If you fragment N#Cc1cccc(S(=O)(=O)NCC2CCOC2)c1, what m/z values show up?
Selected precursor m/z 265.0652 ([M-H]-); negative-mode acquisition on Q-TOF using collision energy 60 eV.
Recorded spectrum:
63.963 11
64.971 25
77.965 3
88.019 6
89.028 21
90.036 7
91.019 2
102.036 100
117.046 62
118.029 10
120.999 8
165.998 2
